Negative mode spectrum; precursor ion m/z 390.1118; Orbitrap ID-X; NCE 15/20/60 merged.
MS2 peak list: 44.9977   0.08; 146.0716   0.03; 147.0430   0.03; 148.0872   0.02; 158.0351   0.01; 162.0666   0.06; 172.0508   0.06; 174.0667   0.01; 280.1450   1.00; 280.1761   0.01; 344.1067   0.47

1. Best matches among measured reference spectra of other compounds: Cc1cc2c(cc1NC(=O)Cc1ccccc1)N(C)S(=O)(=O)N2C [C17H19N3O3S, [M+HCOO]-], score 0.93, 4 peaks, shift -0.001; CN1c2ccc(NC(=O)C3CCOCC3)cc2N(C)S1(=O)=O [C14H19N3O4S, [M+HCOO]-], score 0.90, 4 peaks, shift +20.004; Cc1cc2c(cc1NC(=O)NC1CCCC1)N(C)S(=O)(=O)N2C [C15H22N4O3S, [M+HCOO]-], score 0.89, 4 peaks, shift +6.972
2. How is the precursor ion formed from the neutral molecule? [M+HCOO]-
3. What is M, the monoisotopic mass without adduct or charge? 345.1147
4. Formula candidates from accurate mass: C16H21ClFNO4 (-2.1 ppm), C9H18ClF2N7O3 (+2.4 ppm), C15H21F2N3S2 (-2.6 ppm), C17H19N3O3S (-3.2 ppm); 35 CHNOPSFCl formulas within 5 ppm
5. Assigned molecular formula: C17H19N3O3S
6. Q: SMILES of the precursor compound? CC(C(=O)Nc1ccc2c(c1)N(C)S(=O)(=O)N2C)c1ccccc1
